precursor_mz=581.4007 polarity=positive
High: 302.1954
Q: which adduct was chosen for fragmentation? [2M+Na]+. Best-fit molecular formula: C14H25N5O. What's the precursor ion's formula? C28H50N10NaO2+. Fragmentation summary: 302.1954 C14H25N5NaO+. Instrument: Bruker timsTOF Pro 2. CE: stepped 20/40/60 eV. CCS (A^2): 266.9.
